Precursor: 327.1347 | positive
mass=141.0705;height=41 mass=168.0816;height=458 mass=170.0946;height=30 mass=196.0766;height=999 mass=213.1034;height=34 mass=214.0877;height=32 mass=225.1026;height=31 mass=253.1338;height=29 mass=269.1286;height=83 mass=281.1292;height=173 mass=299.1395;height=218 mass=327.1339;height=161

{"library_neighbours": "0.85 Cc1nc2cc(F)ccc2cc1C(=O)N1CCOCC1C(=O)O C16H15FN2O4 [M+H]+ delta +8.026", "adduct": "[M+H]+", "candidate_formulas": "C14H25F2O2PS (-2.1 ppm), C18H18N2O4 (+2.4 ppm), C11H23FN4O2S2 (+8.5 ppm), C15H28ClFS2 (-9.4 ppm), C16H17F3N2O2 (+9.8 ppm); 56 CHNOPSFCl formulas within 10 ppm", "formula": "C18H18N2O4", "precursor_ion": "C18H19N2O4+", "fragments": "299.1395 C17H19N2O3+, 281.1292 C17H17N2O2+, 269.1286 C16H17N2O2+, 196.0766 C13H10NO+, 168.0816 C12H10N+", "neutral_losses": "CO (carbon monoxide) to 299.1395, CH2O2 (formic acid (or H2O + CO)) to 281.1292", "rdbe": "11", "name": "rac-(2R,3S)-3-(2-methyl-6-phenylpyridine-3-amido)oxolane-2-carboxylic acid", "smiles": "Cc1nc(-c2ccccc2)ccc1C(=O)NC1CCOC1C(=O)O", "instrument": "Bruker timsTOF Pro 2", "collision_energy": "40 eV", "ccs": "181.3"}
